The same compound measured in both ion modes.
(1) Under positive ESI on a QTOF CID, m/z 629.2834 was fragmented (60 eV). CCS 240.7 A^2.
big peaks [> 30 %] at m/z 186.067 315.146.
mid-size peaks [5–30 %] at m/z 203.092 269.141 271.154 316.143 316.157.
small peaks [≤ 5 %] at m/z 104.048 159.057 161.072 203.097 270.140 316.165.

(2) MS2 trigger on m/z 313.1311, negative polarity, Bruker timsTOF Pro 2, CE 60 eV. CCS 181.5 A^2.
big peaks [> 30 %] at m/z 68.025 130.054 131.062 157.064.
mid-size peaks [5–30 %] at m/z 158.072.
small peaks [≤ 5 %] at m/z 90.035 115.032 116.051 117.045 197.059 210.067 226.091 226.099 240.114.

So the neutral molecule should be 314.1381 from 629.2834 as [2M+H]+; 314.1384 from 313.1311 as [M-H]-.
Question: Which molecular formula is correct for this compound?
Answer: C16H18N4O3
Question: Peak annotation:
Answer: from the [M-H]- precursor, 240.114 C14H14N3O-, 158.072 C9H8N3-, 116.051 C8H6N-, 90.035 C6H4N-, 68.025 C2H2N3-
Question: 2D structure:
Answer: Cc1cc(-n2cncn2)ccc1C(=O)NC1(C(=O)O)CCCC1
